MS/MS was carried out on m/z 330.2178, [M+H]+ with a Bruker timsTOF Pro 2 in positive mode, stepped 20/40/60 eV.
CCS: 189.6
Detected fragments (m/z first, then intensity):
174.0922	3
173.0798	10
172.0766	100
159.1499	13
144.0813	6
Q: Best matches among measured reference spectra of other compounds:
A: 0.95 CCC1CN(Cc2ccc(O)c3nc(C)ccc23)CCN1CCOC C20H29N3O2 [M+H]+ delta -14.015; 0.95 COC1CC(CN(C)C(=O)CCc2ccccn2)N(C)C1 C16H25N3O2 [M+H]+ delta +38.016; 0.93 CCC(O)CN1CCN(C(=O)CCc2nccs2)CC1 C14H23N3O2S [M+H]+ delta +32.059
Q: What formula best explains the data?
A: C19H27N3O2
Q: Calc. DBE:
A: 8
Q: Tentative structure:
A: C(C)C(O)CN1CCN(Cc2ccc(O)c3nc(C)ccc23)CC1
